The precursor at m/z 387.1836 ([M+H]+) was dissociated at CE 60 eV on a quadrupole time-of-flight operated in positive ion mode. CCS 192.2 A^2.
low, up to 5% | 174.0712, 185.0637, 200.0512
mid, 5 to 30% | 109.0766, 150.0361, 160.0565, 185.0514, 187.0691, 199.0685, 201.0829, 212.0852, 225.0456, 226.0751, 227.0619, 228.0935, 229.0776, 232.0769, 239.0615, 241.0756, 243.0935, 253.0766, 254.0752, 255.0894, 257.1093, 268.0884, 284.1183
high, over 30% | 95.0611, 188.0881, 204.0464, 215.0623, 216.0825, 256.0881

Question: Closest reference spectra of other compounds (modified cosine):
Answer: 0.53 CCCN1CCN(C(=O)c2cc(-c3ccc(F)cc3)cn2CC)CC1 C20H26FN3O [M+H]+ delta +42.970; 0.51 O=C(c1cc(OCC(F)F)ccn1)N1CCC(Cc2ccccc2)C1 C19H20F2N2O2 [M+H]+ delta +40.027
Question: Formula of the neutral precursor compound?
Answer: C20H23FN4O3
Question: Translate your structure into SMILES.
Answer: CCN1C(=O)COC(C(=O)N2CCCc3c(F)cccc32)C1c1cnn(C)c1
